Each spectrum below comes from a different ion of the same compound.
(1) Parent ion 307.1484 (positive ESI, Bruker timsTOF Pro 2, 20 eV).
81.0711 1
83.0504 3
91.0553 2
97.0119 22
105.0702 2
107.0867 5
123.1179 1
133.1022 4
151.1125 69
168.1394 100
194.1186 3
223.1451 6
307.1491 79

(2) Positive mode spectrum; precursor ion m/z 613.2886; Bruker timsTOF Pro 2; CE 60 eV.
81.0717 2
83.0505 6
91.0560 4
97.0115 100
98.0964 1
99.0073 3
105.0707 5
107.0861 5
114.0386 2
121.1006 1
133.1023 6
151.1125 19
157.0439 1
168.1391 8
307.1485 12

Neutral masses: 306.1411 from 307.1484 as [M+H]+, 306.1407 from 613.2886 as [2M+H]+.
FORMULA	C16H22N2O2S
FRAGMENTS	from the [2M+H]+ precursor, 168.1391 C10H18NO+, 151.1125 C10H15O+, 133.1023 C10H13+, 97.0115 C5H5S+, 83.0505 C5H7O+
SMILES	O=C(NCc1cccs1)NC1C2CCOC2C12CCCC2
